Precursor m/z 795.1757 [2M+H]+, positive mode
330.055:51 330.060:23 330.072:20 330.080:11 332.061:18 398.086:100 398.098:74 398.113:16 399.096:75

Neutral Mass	397.0845
Formula	C18H15N5O4S
Smiles	c1cc(NS(=O)(=O)c2ccc3[nH]c(=O)[nH]c(=O)c3c2)ccc1Cn1ccnc1
Instrument	Bruker timsTOF Pro 2
Collision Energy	20/40/60 eV combined
Ccs	243.5
